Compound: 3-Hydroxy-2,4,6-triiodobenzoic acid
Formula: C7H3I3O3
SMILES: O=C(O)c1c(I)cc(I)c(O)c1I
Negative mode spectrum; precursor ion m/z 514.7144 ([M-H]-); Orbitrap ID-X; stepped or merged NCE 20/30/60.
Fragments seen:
Major:
126.9045 [I-]
Moderate:
343.8186 [C6H2I2O-] 470.7232 [C6H2I3O-] 514.7130 [C7H2I3O3-]
Minor:
387.8089 [C7H2I2O3-]
